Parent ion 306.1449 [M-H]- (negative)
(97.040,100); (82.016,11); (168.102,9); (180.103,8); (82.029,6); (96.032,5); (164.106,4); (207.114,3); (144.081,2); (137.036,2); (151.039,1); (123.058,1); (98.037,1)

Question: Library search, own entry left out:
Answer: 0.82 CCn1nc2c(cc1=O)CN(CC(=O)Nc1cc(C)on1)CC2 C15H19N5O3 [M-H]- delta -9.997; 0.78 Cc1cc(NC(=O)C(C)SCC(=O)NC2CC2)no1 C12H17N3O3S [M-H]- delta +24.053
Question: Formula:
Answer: C15H21N3O4
Question: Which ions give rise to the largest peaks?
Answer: 180.103 C10H14NO2-, 168.102 C9H14NO2-, 97.040 C4H5N2O-
Question: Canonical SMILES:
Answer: Cc1cc(NC(=O)CN2C(C(=O)O)CC3CCCCC32)no1
Question: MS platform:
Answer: Bruker timsTOF Pro 2
Question: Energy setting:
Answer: 40 eV
Question: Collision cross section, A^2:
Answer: 185.7
